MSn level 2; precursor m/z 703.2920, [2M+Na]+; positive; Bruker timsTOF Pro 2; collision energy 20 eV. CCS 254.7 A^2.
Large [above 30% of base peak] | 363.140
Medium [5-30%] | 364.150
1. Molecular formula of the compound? C16H19F3N4O
2. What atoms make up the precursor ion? C32H38F6N8NaO2+
3. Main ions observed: 363.140 C16H19F3N4NaO+
